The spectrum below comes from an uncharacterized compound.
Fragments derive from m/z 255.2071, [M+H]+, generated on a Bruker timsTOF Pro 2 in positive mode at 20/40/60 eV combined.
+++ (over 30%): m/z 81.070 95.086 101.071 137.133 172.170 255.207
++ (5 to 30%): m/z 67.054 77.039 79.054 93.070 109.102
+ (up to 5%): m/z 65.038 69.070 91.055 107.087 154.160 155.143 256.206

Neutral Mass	254.1994
Precursor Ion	C14H27N2O2+
Fragments	137.133 C10H17+, 101.071 C4H9N2O+, 95.086 C7H11+
Formula	C14H26N2O2
Rdbe	3
Groups	alcohol, urea
Smiles	CC1CC(C)(C)CC(CO)(NC(=O)NC2CC2)C1
